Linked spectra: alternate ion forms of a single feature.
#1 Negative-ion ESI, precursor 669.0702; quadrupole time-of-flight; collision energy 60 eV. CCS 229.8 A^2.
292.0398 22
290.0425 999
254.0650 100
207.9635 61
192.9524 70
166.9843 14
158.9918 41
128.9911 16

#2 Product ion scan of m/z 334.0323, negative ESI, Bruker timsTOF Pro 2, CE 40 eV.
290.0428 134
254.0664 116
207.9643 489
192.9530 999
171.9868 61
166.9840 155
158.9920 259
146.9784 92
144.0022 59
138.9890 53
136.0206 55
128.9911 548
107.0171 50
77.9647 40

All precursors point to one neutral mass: 335.0387 from 669.0702 as [2M-H]-, 335.0396 from 334.0323 as [M-H]-.
1. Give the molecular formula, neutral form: C13H15ClFNO4S
2. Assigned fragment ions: from the [M-H]- precursor, 290.0428 C12H14ClFNO2S-, 207.9643 C6H4ClFNO2S-, 192.9530 C6H3ClFO2S-, 158.9920 C6H4FO2S-, 128.9911 C6H3ClF-
3. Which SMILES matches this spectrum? N1(S(=O)(=O)c2ccc(F)cc2Cl)CCC(C(=O)O)C1CC
4. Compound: 1-(2-chloro-4-fluorobenzenesulfonyl)-2-ethylpyrrolidine-3-carboxylic acid
